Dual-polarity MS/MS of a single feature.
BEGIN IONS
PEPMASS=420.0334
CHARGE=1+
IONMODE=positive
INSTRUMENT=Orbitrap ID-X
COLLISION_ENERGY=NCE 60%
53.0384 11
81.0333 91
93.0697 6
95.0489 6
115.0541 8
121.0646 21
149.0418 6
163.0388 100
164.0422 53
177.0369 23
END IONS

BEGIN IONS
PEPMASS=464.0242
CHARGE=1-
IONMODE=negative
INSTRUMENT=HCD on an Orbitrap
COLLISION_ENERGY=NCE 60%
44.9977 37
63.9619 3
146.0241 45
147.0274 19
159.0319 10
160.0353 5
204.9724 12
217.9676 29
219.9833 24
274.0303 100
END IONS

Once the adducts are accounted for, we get 419.0261 from 420.0334 as [M+H]+; 419.0260 from 464.0242 as [M+HCOO]-.
Q: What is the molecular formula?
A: C16H18ClNO6S2
Q: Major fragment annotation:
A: from the [M+HCOO]- precursor, 274.0303 C11H13ClNO3S-; 219.9833 C7H7ClNO3S-; 217.9676 C7H5ClNO3S-; 204.9724 C7H6ClO3S-
Q: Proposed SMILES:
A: COc1ccc(S(=O)(=O)N2CCC(S(=O)(=O)Cc3ccco3)C2)cc1Cl
